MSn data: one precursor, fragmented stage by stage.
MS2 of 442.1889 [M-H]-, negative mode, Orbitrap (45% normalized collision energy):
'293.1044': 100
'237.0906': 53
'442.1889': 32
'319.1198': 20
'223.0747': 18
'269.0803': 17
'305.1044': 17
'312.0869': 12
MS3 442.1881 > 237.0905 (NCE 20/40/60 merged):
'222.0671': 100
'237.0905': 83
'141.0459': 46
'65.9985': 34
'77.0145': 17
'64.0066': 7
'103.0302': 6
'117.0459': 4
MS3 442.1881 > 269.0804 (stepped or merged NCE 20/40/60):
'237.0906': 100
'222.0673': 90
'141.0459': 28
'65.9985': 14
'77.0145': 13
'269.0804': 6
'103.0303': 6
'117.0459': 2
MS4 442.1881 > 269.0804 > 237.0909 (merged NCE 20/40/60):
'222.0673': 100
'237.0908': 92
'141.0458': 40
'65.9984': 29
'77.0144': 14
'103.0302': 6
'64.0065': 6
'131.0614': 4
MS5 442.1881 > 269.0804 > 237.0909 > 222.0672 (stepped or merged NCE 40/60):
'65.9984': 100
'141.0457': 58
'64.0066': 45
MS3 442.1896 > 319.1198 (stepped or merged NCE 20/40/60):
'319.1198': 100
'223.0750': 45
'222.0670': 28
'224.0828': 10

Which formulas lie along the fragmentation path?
C25H24N5O3- -(C7H9NO)-> C18H15N4O2-
- Top-ranked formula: C25H25N5O3
- Output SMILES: COc1ccccc1N1CCN(C(=O)c2c[nH]c3c(c(C)nn3-c3ccccc3)c2=O)CC1
